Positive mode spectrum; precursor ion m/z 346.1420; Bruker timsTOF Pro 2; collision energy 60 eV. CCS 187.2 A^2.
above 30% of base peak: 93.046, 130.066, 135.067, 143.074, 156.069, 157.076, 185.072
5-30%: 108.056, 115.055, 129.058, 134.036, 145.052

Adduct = [M+H]+
Precursor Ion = C18H16N7O+
Formula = C18H15N7O
Smiles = c1ncn(-c2ncccc2NC(=O)NCc2ccnc3ccccc23)n1
